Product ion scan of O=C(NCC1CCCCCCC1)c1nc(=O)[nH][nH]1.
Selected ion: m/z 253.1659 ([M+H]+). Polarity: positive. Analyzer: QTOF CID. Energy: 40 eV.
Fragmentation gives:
HIGH (30-100%)	112.015
MID (5-30%)	84.019	129.042
LOW (0-5%)	69.070
CCS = 164.4
